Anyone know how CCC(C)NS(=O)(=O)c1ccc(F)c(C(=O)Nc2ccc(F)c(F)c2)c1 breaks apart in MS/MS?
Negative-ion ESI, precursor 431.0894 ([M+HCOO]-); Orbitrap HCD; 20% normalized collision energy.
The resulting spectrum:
moz = [230.0649, 385.0822]
rel = [77, 1000]
